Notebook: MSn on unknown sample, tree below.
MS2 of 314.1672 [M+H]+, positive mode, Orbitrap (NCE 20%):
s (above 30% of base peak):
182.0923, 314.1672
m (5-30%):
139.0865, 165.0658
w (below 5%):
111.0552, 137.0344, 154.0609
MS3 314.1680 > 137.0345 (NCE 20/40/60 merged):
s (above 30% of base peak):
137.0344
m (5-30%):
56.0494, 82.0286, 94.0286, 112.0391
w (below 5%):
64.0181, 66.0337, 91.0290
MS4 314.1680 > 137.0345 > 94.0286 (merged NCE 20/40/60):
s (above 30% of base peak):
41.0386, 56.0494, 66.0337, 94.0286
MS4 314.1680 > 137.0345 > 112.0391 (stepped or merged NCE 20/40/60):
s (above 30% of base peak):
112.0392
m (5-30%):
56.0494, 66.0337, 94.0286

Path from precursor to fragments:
C15H22F2N3O2+ -(C9H17F2N)-> C6H5N2O2+ -(CHNO)-> C5H4NO+
Formula	C15H21F2N3O2
Smiles	CCOc1cccc(NC(=O)NC2(C)CCC(F)(F)CC2)n1
